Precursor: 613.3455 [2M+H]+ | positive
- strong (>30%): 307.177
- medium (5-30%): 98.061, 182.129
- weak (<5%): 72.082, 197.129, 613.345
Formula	C15H22N4O3
Precursor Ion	C30H45N8O6+
Fragments	307.177 C15H23N4O3+, 197.129 C10H17N2O2+, 182.129 C9H16N3O+, 98.061 C5H8NO+
Groups	amide; lactam
Smiles	CC(C)C(NC(=O)C1CCCC(=O)N1)c1nc(C2CC2)no1
Instrument	Bruker timsTOF Pro 2
Collision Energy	stepped 20/40/60 eV
Ccs	234.7
